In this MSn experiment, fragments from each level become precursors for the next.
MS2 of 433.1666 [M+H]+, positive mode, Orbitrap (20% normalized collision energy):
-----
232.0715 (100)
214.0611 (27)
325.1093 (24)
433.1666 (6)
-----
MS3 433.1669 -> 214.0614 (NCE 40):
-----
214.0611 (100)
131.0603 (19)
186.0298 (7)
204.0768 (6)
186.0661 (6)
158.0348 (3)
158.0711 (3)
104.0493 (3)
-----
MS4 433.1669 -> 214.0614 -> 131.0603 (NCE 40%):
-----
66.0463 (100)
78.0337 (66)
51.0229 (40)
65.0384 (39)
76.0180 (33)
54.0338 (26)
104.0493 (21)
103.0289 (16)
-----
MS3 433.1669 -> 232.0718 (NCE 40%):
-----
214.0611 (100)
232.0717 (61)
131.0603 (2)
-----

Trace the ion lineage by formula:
C24H22FN4O3+ -(C13H14FNO)-> C11H8N3O2+
- Based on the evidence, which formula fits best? C24H21FN4O3
- Write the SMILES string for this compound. COc1ccc(C2C3=C(CCCC3=O)Nc3c(C(=O)Nc4ccc(F)cc4)cnn32)cc1
- Common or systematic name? N-(4-FLUOROPHENYL)-9-(4-METHOXYPHENYL)-8-OXO-4H,5H,6H,7H,8H,9H-PYRAZOLO[3,2-B]QUINAZOLINE-3-CARBOXAMIDE
